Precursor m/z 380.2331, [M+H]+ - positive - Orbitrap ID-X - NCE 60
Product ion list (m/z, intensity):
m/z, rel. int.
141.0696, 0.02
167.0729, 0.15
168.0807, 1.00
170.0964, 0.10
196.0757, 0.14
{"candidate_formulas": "C23H29N3O2 (-0.4 ppm), C20H33ClF3N (+1.2 ppm), C16H29N9S (-2.2 ppm), C20H30FN3O3 (-3.4 ppm); 17 CHNOPSFCl formulas within 5 ppm", "formula": "C23H29N3O2", "rdbe": "11", "smiles": "CC(C)C(=O)NCC1CCCN(C(=O)c2c3c(nc4ccccc24)CCC3)C1"}
